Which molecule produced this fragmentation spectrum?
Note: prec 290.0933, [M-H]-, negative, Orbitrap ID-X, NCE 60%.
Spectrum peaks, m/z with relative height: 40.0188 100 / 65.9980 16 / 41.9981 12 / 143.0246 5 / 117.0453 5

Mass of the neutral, [M-H]- basis: 290.0933 + 1.0073 = 291.1006 Da
For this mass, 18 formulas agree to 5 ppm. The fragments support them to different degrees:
C17H13N3O2 -0.7 ppm, 100%
C9H17N5O4S +1.6 ppm, 100%
C10H10FN9O +4.6 ppm, 100%
C14H14FN3O3 -4.6 ppm, 100%
Parsimony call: C17H13N3O2 (-0.7 ppm, RDBE 13) beats C9H17N5O4S, which covers the fragments equally but needs more heteroatom kinds.
Fragment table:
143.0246 C8H3N2O-, loss of C9H9NO
117.0453 C7H5N2-, loss of C10H7NO2
65.9980 C3NO-, loss of C14H12N2O
41.9981 CNO-, loss of C16H12N2O; cyanate
40.0188 C2H2N-, loss of C15H10N2O2
Q: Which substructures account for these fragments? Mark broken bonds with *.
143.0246 *C(=O)Nc1cccc(C#N)c1
117.0453 *Nc1cccc(C#N)c1
65.9980 *C1=NOC(*)C1
Result: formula C17H13N3O2, SMILES N#Cc1cccc(NC(=O)C2=NOC(c3ccccc3)C2)c1
